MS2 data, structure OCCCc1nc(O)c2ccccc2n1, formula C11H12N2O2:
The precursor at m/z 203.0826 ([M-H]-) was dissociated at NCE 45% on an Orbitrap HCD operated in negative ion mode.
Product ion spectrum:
# Major
173.071 [C10H9N2O-],185.071 [C11H9N2O-]
# Moderate
66.034,145.040 [C8H5N2O-],159.056 [C9H7N2O-],183.056,201.066,203.082 [C11H11N2O2-]
